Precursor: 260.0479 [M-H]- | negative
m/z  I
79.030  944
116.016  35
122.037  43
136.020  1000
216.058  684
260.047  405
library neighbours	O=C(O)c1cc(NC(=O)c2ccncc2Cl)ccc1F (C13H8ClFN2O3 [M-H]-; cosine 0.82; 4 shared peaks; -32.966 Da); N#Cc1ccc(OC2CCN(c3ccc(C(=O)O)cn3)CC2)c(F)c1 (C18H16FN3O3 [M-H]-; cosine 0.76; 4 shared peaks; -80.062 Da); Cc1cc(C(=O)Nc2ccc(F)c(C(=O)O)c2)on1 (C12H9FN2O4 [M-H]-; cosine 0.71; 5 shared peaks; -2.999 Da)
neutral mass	261.0550
formula	C12H8FN3O3
precursor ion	C12H7FN3O3-
fragments	216.058 C11H7FN3O-, 136.020 C7H3FNO-, 79.030 C4H3N2-
groups	carboxylic acid, amide, benzene ring, pyrimidine, aryl fluoride
smiles	O=C(Nc1ccc(F)c(C(=O)O)c1)c1cncnc1
instrument	Bruker timsTOF Pro 2
collision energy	stepped 20/40/60 eV
ccs	160.7
